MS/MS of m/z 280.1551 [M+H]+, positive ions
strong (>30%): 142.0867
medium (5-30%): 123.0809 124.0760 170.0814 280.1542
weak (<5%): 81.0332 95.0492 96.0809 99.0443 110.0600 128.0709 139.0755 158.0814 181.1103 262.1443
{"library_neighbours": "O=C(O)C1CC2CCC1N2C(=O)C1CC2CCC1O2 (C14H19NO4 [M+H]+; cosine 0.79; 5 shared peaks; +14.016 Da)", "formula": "C15H21NO4", "smiles": "CCc1ccc(C2COCCN2CC2CC2C(=O)O)o1", "name": "rac-(1R,2R)-2-{[3-(5-ethylfuran-2-yl)morpholin-4-yl]methyl}cyclopropane-1-carboxylic acid", "instrument": "Bruker timsTOF Pro 2", "collision_energy": "20 eV", "ccs": "164.8"}
